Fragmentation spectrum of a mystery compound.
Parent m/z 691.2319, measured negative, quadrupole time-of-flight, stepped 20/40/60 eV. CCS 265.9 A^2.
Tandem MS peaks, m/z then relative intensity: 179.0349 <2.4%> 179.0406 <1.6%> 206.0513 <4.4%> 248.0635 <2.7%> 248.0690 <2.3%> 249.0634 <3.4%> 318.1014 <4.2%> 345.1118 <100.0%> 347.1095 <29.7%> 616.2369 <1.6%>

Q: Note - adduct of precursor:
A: [2M-H]-
Q: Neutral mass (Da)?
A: 346.1197
Q: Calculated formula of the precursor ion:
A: C34H37Cl2N8O4-
Q: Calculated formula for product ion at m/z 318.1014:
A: C16H17ClN3O2-
Q: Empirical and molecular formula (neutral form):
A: C17H19ClN4O2
Q: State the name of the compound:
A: N-[1-(3-chlorophenyl)-5-methyl-1H-pyrazol-4-yl]-2-(6-oxopiperidin-2-yl)acetamide
Q: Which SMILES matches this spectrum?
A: Cc1c(NC(=O)CC2CCCC(=O)N2)cnn1-c1cccc(Cl)c1
